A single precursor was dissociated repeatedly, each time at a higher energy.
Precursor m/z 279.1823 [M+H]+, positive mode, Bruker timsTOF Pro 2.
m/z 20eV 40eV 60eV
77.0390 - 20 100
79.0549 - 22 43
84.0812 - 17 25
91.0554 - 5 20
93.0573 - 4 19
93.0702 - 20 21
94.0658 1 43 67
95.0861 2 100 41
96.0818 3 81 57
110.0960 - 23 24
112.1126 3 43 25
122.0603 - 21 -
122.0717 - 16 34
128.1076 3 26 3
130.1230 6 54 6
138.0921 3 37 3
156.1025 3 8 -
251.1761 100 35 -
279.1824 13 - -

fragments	138.0921 C8H12NO+, 130.1230 C7H16NO+, 128.1076 C7H14NO+, 122.0717 C6H8N3+, 122.0603 C7H8NO+, 112.1126 C7H14N+, 110.0960 C7H12N+, 96.0818 C6H10N+
formula	C14H22N4O2
smiles	CC1CCCN(C(=O)C2CCc3[nH]nnc3C2)C1CO
